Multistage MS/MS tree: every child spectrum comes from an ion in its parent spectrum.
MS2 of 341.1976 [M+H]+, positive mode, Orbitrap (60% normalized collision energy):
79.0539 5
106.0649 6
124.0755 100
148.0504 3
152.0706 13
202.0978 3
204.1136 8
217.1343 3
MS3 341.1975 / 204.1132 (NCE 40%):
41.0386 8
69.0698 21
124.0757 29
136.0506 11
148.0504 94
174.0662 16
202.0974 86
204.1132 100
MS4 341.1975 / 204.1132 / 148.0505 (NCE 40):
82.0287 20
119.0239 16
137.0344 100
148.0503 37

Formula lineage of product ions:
C19H25N4O2+, minus C8H11NO gives C11H14N3O+, minus C4H8 gives C7H6N3O+
{"formula": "C19H24N4O2", "smiles": "Cc1cnc(C(=O)N2CCCCC2c2nnc(C3CCC3)o2)c(C)c1"}
